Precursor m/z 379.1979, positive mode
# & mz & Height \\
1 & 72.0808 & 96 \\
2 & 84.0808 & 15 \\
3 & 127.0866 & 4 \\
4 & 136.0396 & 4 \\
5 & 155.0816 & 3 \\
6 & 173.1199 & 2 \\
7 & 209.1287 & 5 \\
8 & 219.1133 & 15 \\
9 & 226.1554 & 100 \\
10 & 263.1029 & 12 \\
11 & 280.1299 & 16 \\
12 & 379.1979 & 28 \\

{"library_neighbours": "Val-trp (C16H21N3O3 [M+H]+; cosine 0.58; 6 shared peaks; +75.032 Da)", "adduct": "[M+H]+", "candidate_formulas": "C18H26N4O5 (+0.8 ppm), C20H36Cl2S (-2.3 ppm), C16H31N2O6P (-3.6 ppm); 33 CHNOPSFCl formulas within 5 ppm", "formula": "C18H26N4O5", "rdbe": "8", "class": "Organic acids and derivatives > Carboxylic acids and derivatives > Amino acids, peptides, and analogues", "groups": "amide, primary amine, nitro, carbamate, benzene ring, pyrrolidine", "smiles": "c1cc(COC(=O)NCCCCC(N)C(=O)N2CCCC2)ccc1[N+](=O)[O-]", "instrument": "Orbitrap ID-X", "collision_energy": "NCE 20%"}
